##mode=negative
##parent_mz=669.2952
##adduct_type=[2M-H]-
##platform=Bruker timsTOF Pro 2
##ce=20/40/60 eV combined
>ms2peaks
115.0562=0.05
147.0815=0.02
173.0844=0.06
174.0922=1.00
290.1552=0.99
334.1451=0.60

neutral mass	335.1521
formula	C21H21NO3
fragments	334.1451 C21H20NO3-; 290.1552 C20H20NO-; 174.0922 C11H12NO-; 173.0844 C11H11NO-; 115.0562 C9H7-
smiles	O=C(O)Cc1cccc(C(=O)N(C2CC2)C2CCc3ccccc32)c1
